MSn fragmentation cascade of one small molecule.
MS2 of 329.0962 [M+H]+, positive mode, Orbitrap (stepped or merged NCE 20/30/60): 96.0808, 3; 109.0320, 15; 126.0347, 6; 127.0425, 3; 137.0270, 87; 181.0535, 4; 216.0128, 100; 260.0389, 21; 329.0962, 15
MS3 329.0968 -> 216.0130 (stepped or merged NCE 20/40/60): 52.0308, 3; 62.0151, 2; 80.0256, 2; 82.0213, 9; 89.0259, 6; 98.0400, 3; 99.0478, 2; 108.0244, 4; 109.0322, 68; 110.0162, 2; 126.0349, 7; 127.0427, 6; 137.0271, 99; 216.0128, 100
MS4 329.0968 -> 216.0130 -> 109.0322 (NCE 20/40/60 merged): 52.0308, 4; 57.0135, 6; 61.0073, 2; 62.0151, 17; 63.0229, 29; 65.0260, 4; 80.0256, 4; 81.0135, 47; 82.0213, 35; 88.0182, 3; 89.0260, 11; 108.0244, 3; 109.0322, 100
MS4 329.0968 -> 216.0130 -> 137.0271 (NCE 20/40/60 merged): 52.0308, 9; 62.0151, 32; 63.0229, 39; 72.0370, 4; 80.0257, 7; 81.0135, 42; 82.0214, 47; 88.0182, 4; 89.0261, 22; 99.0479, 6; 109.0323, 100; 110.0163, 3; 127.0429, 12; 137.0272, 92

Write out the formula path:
C14H18FN2O4S+ -(C6H11NO)-> C8H7FNO3S+ -(C2H3O3S)-> C6H4FN+
C14H18FN2O4S+ -(C6H11NO)-> C8H7FNO3S+ -(CH3O2S)-> C7H4FNO+
{"formula": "C14H17FN2O4S", "smiles": "CS(=O)(=O)Nc1cc(C(=O)N2CCOCC23CC3)ccc1F"}
